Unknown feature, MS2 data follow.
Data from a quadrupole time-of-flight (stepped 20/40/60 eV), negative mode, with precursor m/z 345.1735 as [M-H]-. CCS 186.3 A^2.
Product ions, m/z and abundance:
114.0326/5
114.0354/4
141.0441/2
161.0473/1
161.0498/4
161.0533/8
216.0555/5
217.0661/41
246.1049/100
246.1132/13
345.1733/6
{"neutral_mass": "346.1805", "precursor_ion": "C18H22FN4O2-", "fragments": "246.1049 C13H13FN3O-; 216.0555 C14H6N3-; 161.0533 C9H6FN2-", "formula": "C18H23FN4O2", "rdbe": "9", "groups": "amide; benzene ring; pyrazole; aryl fluoride", "name": "N-tert-butyl-2-{N-ethyl-1-[3-fluoro-4-(1H-pyrazol-1-yl)phenyl]formamido}acetamide", "smiles": "CCN(CC(=O)NC(C)(C)C)C(=O)c1ccc(-n2cccn2)c(F)c1"}
